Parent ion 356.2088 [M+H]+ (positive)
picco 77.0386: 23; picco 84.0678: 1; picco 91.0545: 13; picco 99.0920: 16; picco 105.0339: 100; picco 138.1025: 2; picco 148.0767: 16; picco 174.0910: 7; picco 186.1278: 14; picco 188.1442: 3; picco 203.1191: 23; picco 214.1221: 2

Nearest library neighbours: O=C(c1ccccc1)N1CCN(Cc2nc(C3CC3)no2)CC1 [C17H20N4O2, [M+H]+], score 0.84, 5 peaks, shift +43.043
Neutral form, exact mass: 355.2008
Formulas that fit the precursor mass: C19H25N5O2 (+2.0 ppm), C11H30ClN9S (-5.1 ppm), C16H35ClNO3P (-7.8 ppm), C16H26F5N3 (-8.9 ppm); 33 CHNOPSFCl formulas within 10 ppm
What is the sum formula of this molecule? C19H25N5O2
Key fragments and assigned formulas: 203.1191 C12H15N2O+, 174.0910 C11H12NO+, 148.0767 C9H10NO+, 105.0339 C7H5O+, 99.0920 C5H11N2+, 77.0386 C6H5+
Which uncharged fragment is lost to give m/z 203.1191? C7H11N3O
Please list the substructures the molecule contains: amide; tertiary amine; benzene ring; piperazine; pyrazole
Any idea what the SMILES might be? Cc1nn(C)c(C)c1NC(=O)CN1CCN(C(=O)c2ccccc2)CC1
Instrument: Bruker timsTOF Pro 2
Energy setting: 40 eV
Collision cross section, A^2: 194.4
